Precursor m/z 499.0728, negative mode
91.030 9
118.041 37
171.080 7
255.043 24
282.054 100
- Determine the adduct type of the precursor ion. [M+Cl]-
- Give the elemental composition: C22H18Cl2N8
- Interpreted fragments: 255.043 C13H8ClN4-; 118.041 C6H4N3-; 91.030 C5H3N2-
- Compound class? Organoheterocyclic compounds > Diazines > Pyrimidines and pyrimidine derivatives
- 2D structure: Cc1cnc(-c2cnc(NCCNc3ccc(C#N)cn3)nc2-c2ccc(Cl)cc2Cl)[nH]1
- Instrument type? Orbitrap ID-X
- Energy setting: NCE 60
